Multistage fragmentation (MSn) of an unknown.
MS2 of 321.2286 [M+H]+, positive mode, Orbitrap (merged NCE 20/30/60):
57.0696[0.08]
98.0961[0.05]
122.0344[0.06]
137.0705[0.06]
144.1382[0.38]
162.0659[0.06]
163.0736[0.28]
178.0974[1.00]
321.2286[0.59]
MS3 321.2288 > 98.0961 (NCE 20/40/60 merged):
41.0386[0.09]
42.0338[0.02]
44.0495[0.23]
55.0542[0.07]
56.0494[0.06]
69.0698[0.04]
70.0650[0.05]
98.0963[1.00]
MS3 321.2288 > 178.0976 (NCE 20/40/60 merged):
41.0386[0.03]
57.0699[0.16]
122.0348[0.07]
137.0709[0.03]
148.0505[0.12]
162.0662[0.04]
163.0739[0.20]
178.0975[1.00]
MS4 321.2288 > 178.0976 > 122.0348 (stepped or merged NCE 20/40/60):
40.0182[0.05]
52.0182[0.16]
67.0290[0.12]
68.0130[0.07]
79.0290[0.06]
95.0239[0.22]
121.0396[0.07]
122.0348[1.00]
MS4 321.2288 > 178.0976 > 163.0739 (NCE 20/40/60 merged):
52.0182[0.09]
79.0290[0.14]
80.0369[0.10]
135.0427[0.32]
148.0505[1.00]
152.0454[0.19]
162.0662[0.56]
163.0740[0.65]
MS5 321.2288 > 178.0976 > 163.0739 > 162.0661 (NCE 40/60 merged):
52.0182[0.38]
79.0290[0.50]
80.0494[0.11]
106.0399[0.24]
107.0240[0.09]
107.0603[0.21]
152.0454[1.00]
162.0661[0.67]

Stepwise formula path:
C17H29N4O2+ -(C11H17N3O2)-> C6H12N+
C17H29N4O2+ -(C8H17NO)-> C9H12N3O+ -(C4H8)-> C5H4N3O+
C17H29N4O2+ -(C8H17NO)-> C9H12N3O+ -(CH3)-> C8H9N3O+ -(H)-> C8H8N3O+
Neutral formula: C17H28N4O2. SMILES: CCOCC1CCCN(C(=O)Nc2cnc(C(C)(C)C)nc2)C1.
